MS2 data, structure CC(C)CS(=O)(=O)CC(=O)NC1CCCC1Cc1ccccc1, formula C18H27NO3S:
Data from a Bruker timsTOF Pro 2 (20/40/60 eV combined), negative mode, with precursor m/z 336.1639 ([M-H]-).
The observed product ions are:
336.164;100.0 "C18H26NO3S-"
216.139;4.9 "C14H18NO-"
135.049;72.1 "C5H11O2S-"
93.002;2.6 "C2H5O2S-"
78.987;78.7 "CH3O2S-"
77.979;2.6 "CH2O2S-"
63.963;17.7 "O2S-"
